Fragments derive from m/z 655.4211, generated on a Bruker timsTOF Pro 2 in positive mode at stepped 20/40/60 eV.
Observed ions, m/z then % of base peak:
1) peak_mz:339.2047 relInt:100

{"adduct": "[2M+Na]+", "neutral_mass": "316.2151", "formula": "C19H28N2O2", "rdbe": "7"}
